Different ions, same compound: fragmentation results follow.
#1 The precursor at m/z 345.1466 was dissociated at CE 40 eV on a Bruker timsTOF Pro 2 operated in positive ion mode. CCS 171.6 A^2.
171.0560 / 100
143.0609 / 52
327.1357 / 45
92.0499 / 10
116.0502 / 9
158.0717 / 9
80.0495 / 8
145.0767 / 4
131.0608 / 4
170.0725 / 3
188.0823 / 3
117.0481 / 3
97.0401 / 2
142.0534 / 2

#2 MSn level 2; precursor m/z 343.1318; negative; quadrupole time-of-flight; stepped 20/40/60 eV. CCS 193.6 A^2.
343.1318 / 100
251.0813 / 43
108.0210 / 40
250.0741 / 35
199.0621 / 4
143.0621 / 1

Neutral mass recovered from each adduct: 344.1393 from 345.1466 as [M+H]+; 344.1391 from 343.1318 as [M-H]-.
1. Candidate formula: C19H16N6O
2. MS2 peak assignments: from the [M-H]- precursor, 251.0813 C13H9N5O-; 250.0741 C13H8N5O-; 199.0621 C10H7N4O-; 108.0210 C4H2N3O-
3. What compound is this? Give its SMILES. O=C(Nc1ccn(Cc2ccncc2)n1)c1cccc(-n2cccn2)c1
4. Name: 3-(1H-pyrazol-1-yl)-N-{1-[(pyridin-4-yl)methyl]-1H-pyrazol-3-yl}benzamide
